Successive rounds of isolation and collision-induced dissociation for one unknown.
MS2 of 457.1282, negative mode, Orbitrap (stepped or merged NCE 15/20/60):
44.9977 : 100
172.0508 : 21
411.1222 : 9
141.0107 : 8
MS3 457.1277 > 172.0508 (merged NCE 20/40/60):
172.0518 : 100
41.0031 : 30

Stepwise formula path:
C22H22ClN4O5- -(C13H16ClNO4)-> C9H6N3O-
- How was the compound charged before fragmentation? [M+HCOO]-
- Which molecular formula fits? C21H21ClN4O3
- Structure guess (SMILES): n1ccc(-c2ccc(=O)n(CCCNC(=O)COc3ccc(Cl)c(C)c3)n2)cc1
